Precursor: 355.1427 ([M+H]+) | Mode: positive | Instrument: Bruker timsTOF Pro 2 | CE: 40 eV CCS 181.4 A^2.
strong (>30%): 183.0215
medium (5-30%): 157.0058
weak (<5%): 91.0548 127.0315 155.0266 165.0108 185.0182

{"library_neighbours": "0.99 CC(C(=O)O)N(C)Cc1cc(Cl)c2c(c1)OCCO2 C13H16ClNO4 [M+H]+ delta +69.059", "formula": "C17H23ClN2O4", "smiles": "c1c(Cl)c(CN2CCCC2(COC)C(=O)NC)cc2c1OCCO2"}
